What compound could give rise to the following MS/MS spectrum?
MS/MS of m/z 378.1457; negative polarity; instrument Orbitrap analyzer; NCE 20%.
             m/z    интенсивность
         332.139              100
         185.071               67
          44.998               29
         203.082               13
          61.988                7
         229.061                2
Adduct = [M+HCOO]-
Formula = C20H19N3O2
Smiles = CC(NC(=O)Cn1cnc(-c2ccccc2)cc1=O)c1ccccc1
